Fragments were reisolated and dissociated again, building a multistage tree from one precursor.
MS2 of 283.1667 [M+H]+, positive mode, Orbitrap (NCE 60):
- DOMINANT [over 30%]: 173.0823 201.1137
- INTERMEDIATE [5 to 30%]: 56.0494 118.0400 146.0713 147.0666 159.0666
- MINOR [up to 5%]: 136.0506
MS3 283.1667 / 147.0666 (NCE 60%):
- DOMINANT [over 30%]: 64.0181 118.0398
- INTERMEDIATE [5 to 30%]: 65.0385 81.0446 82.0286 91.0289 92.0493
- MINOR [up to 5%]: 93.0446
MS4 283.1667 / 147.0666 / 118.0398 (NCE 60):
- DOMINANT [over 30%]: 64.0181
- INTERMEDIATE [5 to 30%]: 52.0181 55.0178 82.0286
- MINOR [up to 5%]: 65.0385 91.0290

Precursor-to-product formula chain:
C15H19N6+, minus C8H12N2 gives C7H7N4+, minus CH3N gives C6H4N3+
Deduce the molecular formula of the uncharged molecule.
C15H18N6
Please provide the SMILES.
Cc1cnn(C2CCCN(c3ncnc4[nH]ccc34)C2)c1
